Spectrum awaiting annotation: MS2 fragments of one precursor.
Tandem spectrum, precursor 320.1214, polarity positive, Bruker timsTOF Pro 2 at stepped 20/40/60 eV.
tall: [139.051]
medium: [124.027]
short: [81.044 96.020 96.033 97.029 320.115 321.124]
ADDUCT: [M+H-H2O]+
FORMULA: C16H17F2N3O3
RDBE: 9
SMILES: COc1cc(C(=O)N2CC(O)CC2c2ccc(F)c(F)c2)nn1C
